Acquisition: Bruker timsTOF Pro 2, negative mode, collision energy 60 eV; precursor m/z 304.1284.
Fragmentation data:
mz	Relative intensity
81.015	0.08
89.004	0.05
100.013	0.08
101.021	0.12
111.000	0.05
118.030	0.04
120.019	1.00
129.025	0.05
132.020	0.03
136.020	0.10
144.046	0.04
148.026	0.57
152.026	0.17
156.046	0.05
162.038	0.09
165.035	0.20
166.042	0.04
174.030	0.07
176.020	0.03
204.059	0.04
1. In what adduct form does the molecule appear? [M-H]-
2. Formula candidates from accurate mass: C13H18F3N3O2 (+1.9 ppm), C11H23F3NO3P (-3.6 ppm), C13H21F2N3OS (-5.5 ppm), C8H21F2N5O3S (+7.7 ppm); 26 CHNOPSFCl formulas within 10 ppm
3. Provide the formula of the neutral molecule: C13H18F3N3O2
4. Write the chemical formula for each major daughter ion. 174.030 C6H3F3N3-; 166.042 C7H5FN3O-; 152.026 C6H3FN3O-; 148.026 C5H3F3N2-; 120.019 C5H2N3O-
5. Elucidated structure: C(F)(F)(F)c1n[nH]c(C)c1C(=O)N1CCOC(CCC)C1
